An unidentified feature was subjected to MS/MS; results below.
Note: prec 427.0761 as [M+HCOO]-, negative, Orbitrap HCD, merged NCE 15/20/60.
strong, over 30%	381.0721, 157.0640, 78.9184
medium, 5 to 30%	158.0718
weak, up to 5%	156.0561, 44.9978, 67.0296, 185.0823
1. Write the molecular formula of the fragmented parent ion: C20H20BrN4O2-
2. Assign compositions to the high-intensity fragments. 381.0721 C19H18BrN4-, 157.0640 C9H7N3-, 78.9184 Br-
3. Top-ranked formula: C19H19BrN4
4. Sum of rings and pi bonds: 12
5. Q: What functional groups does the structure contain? secondary amine; benzene ring; pyridine; imidazole; aryl bromide
6. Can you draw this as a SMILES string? c1(C(NCC2(c3cccc(Br)c3)CC2)c2ncc[nH]2)cccnc1
